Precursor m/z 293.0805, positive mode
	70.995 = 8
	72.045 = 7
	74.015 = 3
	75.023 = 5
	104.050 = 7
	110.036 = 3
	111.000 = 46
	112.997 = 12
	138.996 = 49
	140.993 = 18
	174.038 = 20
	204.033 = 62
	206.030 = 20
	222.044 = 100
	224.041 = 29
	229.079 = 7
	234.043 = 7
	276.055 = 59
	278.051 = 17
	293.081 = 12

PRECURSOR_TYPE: [M+H]+
So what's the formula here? C13H13ClN4O2
Assigned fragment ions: 276.055 C13H11ClN3O2+, 234.043 C11H9ClN3O+, 222.044 C10H9ClN3O+, 204.033 C10H7ClN3+, 138.996 C7H4ClO+, 111.000 C6H4Cl+, 104.050 C7H6N+, 72.045 C3H6NO+
Which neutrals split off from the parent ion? H3N (ammonia) to 276.055
Which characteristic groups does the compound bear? amide; benzene ring; pyrazole; aryl chloride
What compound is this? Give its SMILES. NC(=O)CCn1ccc(NC(=O)c2cccc(Cl)c2)n1
Name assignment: N-[1-(2-carbamoylethyl)-1H-pyrazol-3-yl]-3-chlorobenzamide
Instrument: Bruker timsTOF Pro 2
Collision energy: 20/40/60 eV combined
Collision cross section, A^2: 168.9
